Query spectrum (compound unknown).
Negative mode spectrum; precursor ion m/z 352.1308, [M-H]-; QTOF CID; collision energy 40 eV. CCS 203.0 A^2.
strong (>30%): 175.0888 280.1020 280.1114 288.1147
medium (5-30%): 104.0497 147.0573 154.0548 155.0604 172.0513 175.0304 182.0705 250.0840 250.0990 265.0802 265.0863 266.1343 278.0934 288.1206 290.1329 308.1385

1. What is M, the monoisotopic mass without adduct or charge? 353.1376
2. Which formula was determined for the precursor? C19H18N3O4-
3. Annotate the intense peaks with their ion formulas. 288.1147 C18H14N3O-, 280.1114 C16H14N3O2-, 280.1020 C17H14NO3-, 175.0888 C10H11N2O-, 147.0573 C8H7N2O-
4. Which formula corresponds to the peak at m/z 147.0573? C8H7N2O-
5. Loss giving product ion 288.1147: CH4O3
6. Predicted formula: C19H19N3O4
7. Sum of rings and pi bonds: 12
8. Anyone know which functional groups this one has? carboxylic acid, amide, lactam, aniline nitrogen, benzene ring
9. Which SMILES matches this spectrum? CN1CCC(=O)Nc2cc(C(=O)NCc3ccc(C(=O)O)cc3)ccc21
